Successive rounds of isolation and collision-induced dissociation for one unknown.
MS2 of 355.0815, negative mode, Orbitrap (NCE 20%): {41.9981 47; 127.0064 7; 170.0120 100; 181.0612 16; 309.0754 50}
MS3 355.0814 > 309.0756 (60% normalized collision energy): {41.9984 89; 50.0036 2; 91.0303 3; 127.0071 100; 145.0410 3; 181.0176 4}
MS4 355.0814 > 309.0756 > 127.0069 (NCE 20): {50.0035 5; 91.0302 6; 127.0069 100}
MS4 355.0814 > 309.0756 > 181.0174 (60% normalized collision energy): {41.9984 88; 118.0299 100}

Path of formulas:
C14H16ClN4O5- -(CH2O2)-> C13H14ClN4O3- -(C8H10N2O3)-> C5H4ClN2-
C14H16ClN4O5- -(CH2O2)-> C13H14ClN4O3- -(C5H8N2O2)-> C8H6ClN2O-
{"adduct": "[M+HCOO]-", "formula": "C13H15ClN4O3", "smiles": "CC(C)N1C(=O)CC(NC(=O)Nc2cncc(Cl)c2)C1=O"}
